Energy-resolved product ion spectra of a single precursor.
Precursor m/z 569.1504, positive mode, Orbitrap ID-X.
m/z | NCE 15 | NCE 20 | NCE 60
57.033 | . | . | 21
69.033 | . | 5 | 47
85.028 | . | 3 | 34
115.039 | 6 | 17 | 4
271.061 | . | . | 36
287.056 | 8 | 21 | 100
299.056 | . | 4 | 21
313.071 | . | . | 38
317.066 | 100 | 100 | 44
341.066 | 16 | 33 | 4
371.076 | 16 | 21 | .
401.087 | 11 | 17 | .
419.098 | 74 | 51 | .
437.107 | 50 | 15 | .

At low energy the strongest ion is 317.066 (C16H13O7+), but at high energy 287.056 (C15H11O6+) outgrows it.
1. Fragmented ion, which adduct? [M+H]+
2. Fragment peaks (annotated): 437.107 C20H21O11+, 419.098 C20H19O10+, 401.087 C20H17O9+, 371.076 C19H15O8+, 341.066 C18H13O7+, 317.066 C16H13O7+, 313.071 C17H13O6+, 299.056 C16H11O6+
3. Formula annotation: C25H28O15
4. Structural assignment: O1C(COC2OCC(O)(CO)C2O)C(O)C(O)C(O)C1c1c(O)cc2oc3cc(O)c(OC)cc3c(=O)c2c1O
5. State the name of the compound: Polygalaxanthone III
